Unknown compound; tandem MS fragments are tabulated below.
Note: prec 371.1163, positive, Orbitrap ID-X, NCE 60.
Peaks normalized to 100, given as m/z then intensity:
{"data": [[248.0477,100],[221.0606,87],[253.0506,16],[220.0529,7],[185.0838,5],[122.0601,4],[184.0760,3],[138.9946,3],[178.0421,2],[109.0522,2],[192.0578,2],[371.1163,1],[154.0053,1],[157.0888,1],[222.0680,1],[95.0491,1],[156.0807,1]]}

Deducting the [M+H]+ adduct from the precursor gives 371.1163 - 1.0073 = 370.1090 Da.
Mass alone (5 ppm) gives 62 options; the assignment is C20H19ClN2O3, error +1.6 ppm, RDBE 12.
Interpretation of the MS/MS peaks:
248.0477 C13H11ClNO2+, loss of C7H9NO
220.0529 C12H11ClNO+, loss of C8H9NO2
184.0760 C12H10NO+, loss of C8H10ClNO2
138.9946 C7H4ClO+, loss of C13H16N2O2
122.0601 C7H8NO+, loss of C13H12ClNO2
Bond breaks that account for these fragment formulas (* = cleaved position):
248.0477 *C(=O)c1ccc(NC2=C(C)C(=O)CC2)c(Cl)c1
220.0529 *c1ccc(NC2=C(C)C(=O)CC2)c(Cl)c1
184.0760 *c1ccc(NC2=C(C)C(=O)CC2)c(*)c1
138.9946 *C(=O)c1ccc(*)c(Cl)c1
Our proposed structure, COc1ccc(NC(=O)c2ccc(NC3=C(C)C(=O)CC3)c(Cl)c2)cc1, matches the formula C20H19ClN2O3.
Ontology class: Anilides
